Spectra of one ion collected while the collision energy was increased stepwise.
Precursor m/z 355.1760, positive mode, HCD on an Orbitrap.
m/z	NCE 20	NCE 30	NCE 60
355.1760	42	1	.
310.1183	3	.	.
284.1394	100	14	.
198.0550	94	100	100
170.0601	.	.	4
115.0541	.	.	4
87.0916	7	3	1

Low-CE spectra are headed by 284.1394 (C16H18N3O2+); high-CE spectra are headed by 198.0550 (C12H8NO2+).
Q: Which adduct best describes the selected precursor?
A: [M+H]+
Q: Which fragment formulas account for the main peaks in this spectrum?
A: 284.1394 C16H18N3O2+; 198.0550 C12H8NO2+
Q: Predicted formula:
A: C19H22N4O3
Q: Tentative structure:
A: CCNC(=O)N1CCN(C(=O)c2cnccc2Oc2ccccc2)CC1
